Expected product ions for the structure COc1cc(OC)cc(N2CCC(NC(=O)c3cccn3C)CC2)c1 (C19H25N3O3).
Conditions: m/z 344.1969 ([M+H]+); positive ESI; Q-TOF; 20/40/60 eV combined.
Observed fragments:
strong (>30%): 108.045 [C6H6NO+] 220.134 [C13H18NO2+] 344.198 [C19H26N3O3+]
medium (5-30%): 80.050 [C5H6N+] 166.087 [C9H12NO2+] 263.140 [C14H19N2O3+]
weak (<5%): 171.105 [C12H13N+] 178.087 [C10H12NO2+] 192.102 [C11H14NO2+]
